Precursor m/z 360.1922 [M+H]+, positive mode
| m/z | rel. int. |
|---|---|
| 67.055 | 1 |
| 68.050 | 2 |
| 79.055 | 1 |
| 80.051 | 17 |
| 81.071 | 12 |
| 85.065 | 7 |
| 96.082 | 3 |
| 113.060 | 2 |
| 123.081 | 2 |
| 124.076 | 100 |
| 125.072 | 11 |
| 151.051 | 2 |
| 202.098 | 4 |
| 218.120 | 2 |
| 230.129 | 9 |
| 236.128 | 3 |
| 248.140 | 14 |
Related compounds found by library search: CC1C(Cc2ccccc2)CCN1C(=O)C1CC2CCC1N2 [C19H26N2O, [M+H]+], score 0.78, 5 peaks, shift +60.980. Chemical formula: C19H25N3O4. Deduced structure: c1nc(OC)ccc1NC(=O)C1CC2CCC1N2C(=O)C1CCOCC1. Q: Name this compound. N-(6-methoxypyridin-3-yl)-7-(oxane-4-carbonyl)-7-azabicyclo[2.2.1]heptane-2-carboxamide. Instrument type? Bruker timsTOF Pro 2. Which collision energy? 40 eV. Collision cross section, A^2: 190.2.
